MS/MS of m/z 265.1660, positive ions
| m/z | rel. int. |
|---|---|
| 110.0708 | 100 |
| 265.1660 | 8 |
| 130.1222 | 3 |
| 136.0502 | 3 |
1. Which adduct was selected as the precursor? [M+H]+
2. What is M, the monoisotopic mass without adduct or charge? 264.1586
3. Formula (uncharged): C13H20N4O2
4. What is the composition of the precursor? C13H21N4O2+
5. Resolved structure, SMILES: Cc1nccc(NC(=O)NC(C)C2CCOCC2)n1
6. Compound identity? 3-(2-methylpyrimidin-4-yl)-1-[1-(oxan-4-yl)ethyl]urea
7. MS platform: Orbitrap ID-X
8. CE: 15% (normalized)
